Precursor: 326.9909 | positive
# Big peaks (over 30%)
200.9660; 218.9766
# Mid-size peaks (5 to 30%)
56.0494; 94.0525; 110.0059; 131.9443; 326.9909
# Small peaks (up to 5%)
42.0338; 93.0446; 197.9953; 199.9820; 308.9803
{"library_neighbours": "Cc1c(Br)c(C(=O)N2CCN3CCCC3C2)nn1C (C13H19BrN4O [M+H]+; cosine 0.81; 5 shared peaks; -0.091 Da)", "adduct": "[M+H]+", "formula": "C11H11BrN4OS", "precursor_ion": "C11H12BrN4OS+", "smiles": "Cc1c(Br)c(C(=O)NN=Cc2ccsc2)nn1C", "instrument": "Orbitrap ID-X", "collision_energy": "merged NCE 20/30/60"}
